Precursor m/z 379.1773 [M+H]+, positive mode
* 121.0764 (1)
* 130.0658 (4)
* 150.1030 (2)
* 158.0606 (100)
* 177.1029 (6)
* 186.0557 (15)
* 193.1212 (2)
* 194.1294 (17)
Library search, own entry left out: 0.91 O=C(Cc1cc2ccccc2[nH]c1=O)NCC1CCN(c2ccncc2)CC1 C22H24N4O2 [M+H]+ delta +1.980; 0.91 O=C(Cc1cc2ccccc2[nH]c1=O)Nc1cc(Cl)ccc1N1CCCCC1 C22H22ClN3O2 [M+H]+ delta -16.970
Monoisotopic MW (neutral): 378.1692
Formula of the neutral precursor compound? C21H22N4O3
Functional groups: amide, benzene ring, pyridine, morpholine
SMILES: C(=O)(Cc1cc2ccccc2[nH]c1=O)NCc1ccnc(N2CCOCC2)c1
Which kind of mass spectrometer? Bruker timsTOF Pro 2
Which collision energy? 40 eV
Collision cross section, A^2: 193.3
